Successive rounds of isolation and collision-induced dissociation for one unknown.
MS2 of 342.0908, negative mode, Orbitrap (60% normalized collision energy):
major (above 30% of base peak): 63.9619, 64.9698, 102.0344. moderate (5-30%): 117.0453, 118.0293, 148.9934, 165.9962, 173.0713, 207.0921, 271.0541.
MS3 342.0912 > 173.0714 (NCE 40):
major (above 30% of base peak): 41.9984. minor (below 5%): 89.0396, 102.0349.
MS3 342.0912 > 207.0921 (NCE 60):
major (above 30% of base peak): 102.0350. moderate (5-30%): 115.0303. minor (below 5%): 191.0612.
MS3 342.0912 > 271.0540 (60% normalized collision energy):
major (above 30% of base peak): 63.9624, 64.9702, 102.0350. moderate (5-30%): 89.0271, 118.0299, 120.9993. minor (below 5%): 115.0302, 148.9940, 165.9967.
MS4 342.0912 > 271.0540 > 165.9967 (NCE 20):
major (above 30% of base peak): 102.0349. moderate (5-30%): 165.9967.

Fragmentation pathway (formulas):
C17H16N3O3S- -(C7H7NO2S)-> C10H9N2O-
ADDUCT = [M-H]-
FORMULA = C17H17N3O3S
SMILES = CCc1nnc(-c2cccc(S(=O)(=O)NCc3ccccc3)c2)o1
NAME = N-benzyl-3-(5-ethyl-1,3,4-oxadiazol-2-yl)benzene-1-sulfonamide
